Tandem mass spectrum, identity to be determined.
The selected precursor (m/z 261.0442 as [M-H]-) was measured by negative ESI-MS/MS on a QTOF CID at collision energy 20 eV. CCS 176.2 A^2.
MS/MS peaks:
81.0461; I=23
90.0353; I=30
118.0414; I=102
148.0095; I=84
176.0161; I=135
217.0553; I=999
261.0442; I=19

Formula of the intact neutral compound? C11H10N4O2S
SMILES: O=C(O)C1CN(c2nnc(-c3ccccn3)s2)C1
